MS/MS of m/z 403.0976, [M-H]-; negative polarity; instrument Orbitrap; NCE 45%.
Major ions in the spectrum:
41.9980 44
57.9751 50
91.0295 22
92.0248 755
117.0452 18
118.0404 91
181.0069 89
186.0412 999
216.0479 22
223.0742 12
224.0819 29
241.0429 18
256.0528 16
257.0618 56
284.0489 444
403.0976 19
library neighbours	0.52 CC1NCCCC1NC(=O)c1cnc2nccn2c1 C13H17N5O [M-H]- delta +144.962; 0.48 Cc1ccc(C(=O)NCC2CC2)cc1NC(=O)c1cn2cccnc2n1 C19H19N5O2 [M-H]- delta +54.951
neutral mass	404.1055
candidate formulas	C14H23F3N2O4S2 (-0.6 ppm), C17H14F2N6O4 (+1.0 ppm), C20H16N6O2S (-1.7 ppm); 101 CHNOPSFCl formulas within 5 ppm
formula	C20H16N6O2S
smiles	Cc1sc(NC(=O)c2nccn3ccnc23)nc1-c1ccc2c(c1)CCC(=O)N2
